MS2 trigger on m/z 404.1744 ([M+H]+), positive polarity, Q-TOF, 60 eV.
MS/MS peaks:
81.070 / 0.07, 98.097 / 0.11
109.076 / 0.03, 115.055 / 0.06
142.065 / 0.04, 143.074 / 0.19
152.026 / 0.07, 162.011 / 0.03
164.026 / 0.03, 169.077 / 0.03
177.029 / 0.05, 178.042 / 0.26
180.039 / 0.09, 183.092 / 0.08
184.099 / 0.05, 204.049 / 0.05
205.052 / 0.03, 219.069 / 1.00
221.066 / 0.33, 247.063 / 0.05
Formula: C21H26ClN3O3
Smiles: O=C(OC)C1(NC(=O)Cc2c(C)nn(-c3ccc(Cl)cc3)c2C)CCCCC1
